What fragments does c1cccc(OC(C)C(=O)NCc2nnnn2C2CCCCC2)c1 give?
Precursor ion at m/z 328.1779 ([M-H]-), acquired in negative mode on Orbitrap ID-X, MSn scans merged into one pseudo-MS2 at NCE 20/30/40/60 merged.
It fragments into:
328.177; 13
285.161; 28
256.156; 24
234.136; 3
131.038; 7
123.093; 100
121.077; 3
93.034; 39
65.040; 3
42.009; 6
41.998; 2
41.014; 25
40.007; 11
